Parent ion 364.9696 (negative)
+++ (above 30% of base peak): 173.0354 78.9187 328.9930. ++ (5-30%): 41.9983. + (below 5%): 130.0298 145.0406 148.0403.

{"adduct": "[M+Cl]-", "formula": "C15H11BrN2O2", "precursor_ion": "C15H11BrClN2O2-", "smiles": "O=C1Cc2cc(NC(=O)c3ccc(Br)cc3)ccc2N1", "instrument": "Orbitrap ID-X, MSn scans merged into one pseudo-MS2", "collision_energy": "merged NCE 15/20/40/60"}
